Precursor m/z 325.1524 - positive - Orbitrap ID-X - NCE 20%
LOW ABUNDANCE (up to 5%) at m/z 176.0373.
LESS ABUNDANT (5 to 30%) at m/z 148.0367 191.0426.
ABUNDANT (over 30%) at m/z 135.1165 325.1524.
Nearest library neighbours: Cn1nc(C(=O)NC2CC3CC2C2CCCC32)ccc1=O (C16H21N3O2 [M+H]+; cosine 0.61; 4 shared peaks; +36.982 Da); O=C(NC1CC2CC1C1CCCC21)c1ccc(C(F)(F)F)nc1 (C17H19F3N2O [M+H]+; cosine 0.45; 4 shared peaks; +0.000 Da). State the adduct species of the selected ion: [M+H]+. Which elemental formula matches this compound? C17H19F3N2O. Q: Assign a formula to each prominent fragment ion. 191.0426 C7H6F3N2O+; 148.0367 C6H5F3N+; 135.1165 C10H15+. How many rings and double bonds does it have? 8. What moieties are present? urea; benzene ring; aryl fluoride. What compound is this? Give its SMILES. O=C(Nc1ccc(F)c(F)c1F)NC12CC3CC(CC(C3)C1)C2.
